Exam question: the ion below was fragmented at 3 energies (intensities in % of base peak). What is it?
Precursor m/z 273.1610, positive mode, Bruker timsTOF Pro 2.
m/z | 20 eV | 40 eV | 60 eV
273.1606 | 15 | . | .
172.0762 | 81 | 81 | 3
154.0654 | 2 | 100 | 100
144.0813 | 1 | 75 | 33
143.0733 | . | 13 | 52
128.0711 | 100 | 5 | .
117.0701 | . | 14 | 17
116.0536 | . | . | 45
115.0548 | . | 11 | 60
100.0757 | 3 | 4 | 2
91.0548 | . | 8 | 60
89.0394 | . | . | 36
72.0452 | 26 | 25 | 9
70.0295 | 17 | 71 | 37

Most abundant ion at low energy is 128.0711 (C6H10NO2+); at high energy it is 154.0654 (C11H8N+).
- Fragmented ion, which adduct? [M+H]+
- Major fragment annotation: 172.0762 C11H10NO+, 154.0654 C11H8N+, 144.0813 C10H10N+, 143.0733 C10H9N+, 128.0711 C6H10NO2+, 115.0548 C9H7+, 72.0452 C3H6NO+, 70.0295 C3H4NO+
- Assigned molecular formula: C16H20N2O2
- Molecular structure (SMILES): CCn1c(C(=O)N2CCOCC2C)cc2ccccc21
